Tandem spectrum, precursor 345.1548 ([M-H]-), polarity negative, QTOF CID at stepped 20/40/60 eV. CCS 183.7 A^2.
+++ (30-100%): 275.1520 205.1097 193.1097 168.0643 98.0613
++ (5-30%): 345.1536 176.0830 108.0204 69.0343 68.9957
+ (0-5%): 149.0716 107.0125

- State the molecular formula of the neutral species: C15H21F3N4O2
- Annotate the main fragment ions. 275.1520 C14H19N4O2-, 205.1097 C10H13N4O-, 193.1097 C9H13N4O-, 176.0830 C9H10N3O-, 168.0643 C6H9F3NO-, 108.0204 C4H2N3O-, 98.0613 C5H8NO-, 68.9957 CF3-
- Which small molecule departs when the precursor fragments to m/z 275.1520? CHF3
- Can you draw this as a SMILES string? CC(C1CC1)n1cc(NC(=O)N2CCC(O)(C(F)(F)F)CC2)cn1
